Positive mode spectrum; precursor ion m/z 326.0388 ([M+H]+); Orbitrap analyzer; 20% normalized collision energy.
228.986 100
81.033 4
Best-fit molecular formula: C14H16BrNO3. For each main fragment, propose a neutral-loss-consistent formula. 228.986 C9H10BrO2+; 81.033 C5H5O+. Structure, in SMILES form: COc1cc(CNCc2ccco2)cc(Br)c1OC.
